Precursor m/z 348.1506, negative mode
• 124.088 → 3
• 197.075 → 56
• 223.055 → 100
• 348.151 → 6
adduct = [M-H]-
formula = C16H23N5O2S
precursor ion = C16H22N5O2S-
groups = amide, urea, thiophene, pyrazole
smiles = CCCn1nccc1NC(=O)NC(CC)C(=O)NCc1cccs1
instrument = Orbitrap ID-X
collision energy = NCE 15
